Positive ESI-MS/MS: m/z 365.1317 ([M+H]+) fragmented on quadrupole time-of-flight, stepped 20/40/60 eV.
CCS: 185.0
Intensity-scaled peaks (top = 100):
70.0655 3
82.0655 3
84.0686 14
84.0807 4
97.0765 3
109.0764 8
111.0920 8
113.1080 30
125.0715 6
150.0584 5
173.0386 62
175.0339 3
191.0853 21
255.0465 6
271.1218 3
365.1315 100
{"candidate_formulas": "C13H24N4O4S2 (+1.4 ppm), C15H23Cl2FN4O (+3.1 ppm), C13H21FN4O5S (+7.6 ppm), C17H26Cl2O4 (+9.9 ppm); 113 CHNOPSFCl formulas within 10 ppm", "formula": "C13H24N4O4S2", "fragments": "191.0853 C7H15N2O2S+; 173.0386 C6H9N2O2S+; 113.1080 C6H13N2+; 109.0764 C6H9N2+; 84.0686 C4H8N2+", "groups": "sulfone, tertiary amine, sulfonamide, piperazine, pyrazole", "smiles": "Cc1nn(C)c(C)c1S(=O)(=O)N1CCN(CCS(C)(=O)=O)CC1", "name": "1-(2-methanesulfonylethyl)-4-[(1,3,5-trimethyl-1H-pyrazol-4-yl)sulfonyl]piperazine"}
